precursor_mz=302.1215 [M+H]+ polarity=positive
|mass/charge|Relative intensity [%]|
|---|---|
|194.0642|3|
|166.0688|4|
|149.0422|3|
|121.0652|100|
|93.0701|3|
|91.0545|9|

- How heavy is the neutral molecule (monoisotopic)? 301.1136
- Which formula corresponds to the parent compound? C17H19NO2S
- Write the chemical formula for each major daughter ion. 194.0642 C10H12NOS+; 166.0688 C9H12NS+; 149.0422 C9H9S+; 121.0652 C8H9O+; 93.0701 C7H9+; 91.0545 C7H7+
- Output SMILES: COc1ccccc1CNC(=O)CSc1ccc(C)cc1
- Which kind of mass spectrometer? Bruker timsTOF Pro 2
- Energy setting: 20 eV
- Collision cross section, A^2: 167.5
